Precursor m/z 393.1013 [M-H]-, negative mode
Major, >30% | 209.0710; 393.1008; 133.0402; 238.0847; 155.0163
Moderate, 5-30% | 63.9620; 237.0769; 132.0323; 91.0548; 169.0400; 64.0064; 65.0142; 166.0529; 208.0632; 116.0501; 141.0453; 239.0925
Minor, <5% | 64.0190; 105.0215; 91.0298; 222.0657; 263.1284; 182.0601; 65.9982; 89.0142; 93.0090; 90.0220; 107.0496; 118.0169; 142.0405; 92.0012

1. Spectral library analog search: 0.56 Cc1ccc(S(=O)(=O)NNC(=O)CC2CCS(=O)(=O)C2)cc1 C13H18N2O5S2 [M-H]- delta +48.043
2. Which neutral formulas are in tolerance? C12H28ClN2O6PS (-2.1 ppm), C10H22ClF2N6O4P (-2.8 ppm), C11H25F2N4O3PS2 (+3.0 ppm), C20H18N4O3S (-3.5 ppm), C17H28Cl2N2S2 (+3.8 ppm); 88 CHNOPSFCl formulas within 5 ppm
3. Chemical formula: C20H18N4O3S
4. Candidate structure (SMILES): Cc1ccc(S(=O)(=O)c2c(Nc3ccccc3)[nH]n3c(=O)cc(C)nc23)cc1
5. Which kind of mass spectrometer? Orbitrap ID-X, MSn scans merged into one pseudo-MS2
6. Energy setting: merged NCE 20/40/45/60
